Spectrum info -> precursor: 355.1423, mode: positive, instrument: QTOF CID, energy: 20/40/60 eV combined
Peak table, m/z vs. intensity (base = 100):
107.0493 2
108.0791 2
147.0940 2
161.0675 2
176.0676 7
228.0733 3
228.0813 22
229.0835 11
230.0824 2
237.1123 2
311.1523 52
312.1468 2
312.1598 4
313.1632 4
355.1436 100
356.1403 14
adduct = [M+Na]+
formula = C18H21FN2O3
smiles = C1(C(=O)O)CCC(C(=O)N2CCc3ccc(F)cc3C2)N1C1CC1
